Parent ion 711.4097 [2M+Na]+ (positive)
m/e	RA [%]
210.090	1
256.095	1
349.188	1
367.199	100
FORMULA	C20H28N2O3
SMILES	Cc1ccc(CN2CC(C(=O)N(CC(C)(C)O)C3CC3)CC2=O)cc1
INSTRUMENT	Bruker timsTOF Pro 2
COLLISION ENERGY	60 eV
CCS	261.9
